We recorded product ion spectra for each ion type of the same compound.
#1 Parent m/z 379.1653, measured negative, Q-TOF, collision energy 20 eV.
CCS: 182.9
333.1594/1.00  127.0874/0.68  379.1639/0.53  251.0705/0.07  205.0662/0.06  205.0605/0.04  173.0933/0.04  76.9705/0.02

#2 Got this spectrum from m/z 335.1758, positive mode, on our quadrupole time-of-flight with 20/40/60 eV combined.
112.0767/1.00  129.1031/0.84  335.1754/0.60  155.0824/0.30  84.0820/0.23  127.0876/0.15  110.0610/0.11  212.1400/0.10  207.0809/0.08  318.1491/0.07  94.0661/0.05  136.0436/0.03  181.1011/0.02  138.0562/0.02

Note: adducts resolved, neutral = 334.1671 from 379.1653 as [M+HCOO]-; 334.1685 from 335.1758 as [M+H]+.
Question: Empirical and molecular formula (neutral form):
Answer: C13H26N4O4S
Question: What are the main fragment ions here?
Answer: from the [M+HCOO]- precursor, 333.1594 C13H25N4O4S-, 205.0662 C7H13N2O3S-, 127.0874 C6H11N2O-
Question: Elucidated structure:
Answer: CCN(CCCNC(=O)N1CCC(C(N)=O)CC1)S(C)(=O)=O
